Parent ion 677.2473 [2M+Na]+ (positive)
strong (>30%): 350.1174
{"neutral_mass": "327.1282", "formula": "C16H19F2NO4", "precursor_ion": "C32H38F4N2NaO8+", "instrument": "Bruker timsTOF Pro 2", "collision_energy": "40 eV", "ccs": "241.5"}
